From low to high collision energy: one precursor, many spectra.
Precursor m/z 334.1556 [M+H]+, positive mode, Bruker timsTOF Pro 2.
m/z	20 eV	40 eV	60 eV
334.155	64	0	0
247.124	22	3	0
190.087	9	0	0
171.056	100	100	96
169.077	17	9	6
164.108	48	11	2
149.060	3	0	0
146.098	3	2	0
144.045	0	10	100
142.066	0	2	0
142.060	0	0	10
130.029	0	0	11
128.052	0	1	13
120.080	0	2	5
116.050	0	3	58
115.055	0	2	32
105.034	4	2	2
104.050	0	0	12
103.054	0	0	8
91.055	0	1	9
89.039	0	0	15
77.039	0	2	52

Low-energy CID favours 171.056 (C10H7N2O+), whereas high-energy CID favours 144.045 (C9H6NO+).
Fragments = 171.056 C10H7N2O+, 164.108 C10H14NO+, 144.045 C9H6NO+, 116.050 C8H6N+, 115.055 C9H7+, 104.050 C7H6N+, 89.039 C7H5+, 77.039 C6H5+
Formula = C20H19N3O2
Smiles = C1(c2ccccc2)CN(C(=O)c2c[nH]nc2-c2ccccc2)CCO1
Name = 2-phenyl-4-(3-phenyl-1H-pyrazole-4-carbonyl)morpholine
